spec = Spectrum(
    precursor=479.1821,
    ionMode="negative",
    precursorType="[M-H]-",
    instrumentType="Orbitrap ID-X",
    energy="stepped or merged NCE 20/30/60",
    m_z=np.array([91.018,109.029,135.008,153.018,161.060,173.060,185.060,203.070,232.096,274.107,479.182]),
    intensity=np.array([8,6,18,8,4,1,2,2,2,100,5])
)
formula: C26H28N2O7
smiles: CC(=O)N1CCC2(CC1)CC(=O)c1ccc(OCC(=O)NC(Cc3ccccc3)C(=O)O)cc1O2
